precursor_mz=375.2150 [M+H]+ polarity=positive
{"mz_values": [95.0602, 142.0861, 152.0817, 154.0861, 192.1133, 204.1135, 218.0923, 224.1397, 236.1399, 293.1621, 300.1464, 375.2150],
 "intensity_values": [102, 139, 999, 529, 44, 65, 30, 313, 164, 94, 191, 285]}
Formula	C18H26N6O3
Groups	lactam, methoxy, pyrazole, pyrimidine
Smiles	CCOc1cc(NCC2CC(=O)N(CCOC)C2c2cnn(C)c2)ncn1
Instrument	Orbitrap ID-X
Collision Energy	NCE 20
